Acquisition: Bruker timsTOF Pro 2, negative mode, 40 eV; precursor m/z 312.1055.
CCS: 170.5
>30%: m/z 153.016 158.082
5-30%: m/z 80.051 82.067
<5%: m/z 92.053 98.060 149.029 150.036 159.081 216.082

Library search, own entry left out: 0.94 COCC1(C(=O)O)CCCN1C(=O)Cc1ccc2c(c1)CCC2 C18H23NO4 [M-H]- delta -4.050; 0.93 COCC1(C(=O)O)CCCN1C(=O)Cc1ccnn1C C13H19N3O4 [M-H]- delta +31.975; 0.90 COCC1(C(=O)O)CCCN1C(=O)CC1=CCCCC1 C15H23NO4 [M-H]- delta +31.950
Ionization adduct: [M-H]-
Elemental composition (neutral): C15H17F2NO4
If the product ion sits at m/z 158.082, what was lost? C8H4F2O
rdbe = 7
In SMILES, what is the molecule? COCC1(C(=O)O)CCCN1C(=O)Cc1c(F)cccc1F
